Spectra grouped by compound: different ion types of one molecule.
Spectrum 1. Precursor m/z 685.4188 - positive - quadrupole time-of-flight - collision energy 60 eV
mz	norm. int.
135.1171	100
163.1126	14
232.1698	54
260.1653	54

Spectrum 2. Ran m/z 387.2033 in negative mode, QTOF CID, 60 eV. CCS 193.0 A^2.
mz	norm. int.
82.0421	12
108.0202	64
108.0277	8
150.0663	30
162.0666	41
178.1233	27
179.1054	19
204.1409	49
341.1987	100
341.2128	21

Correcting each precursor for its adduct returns 342.2058 from 685.4188 as [2M+H]+; 342.2051 from 387.2033 as [M+HCOO]-.
- Which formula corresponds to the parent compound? C19H26N4O2
- Annotate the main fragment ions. from the [2M+H]+ precursor, 260.1653 C16H22NO2+; 232.1698 C15H22NO+; 163.1126 C11H15O+; 135.1171 C10H15+
- Compound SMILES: O=C(Nc1cn[nH]c1)C1CCCN1C(=O)C12CC3CC(CC(C3)C1)C2
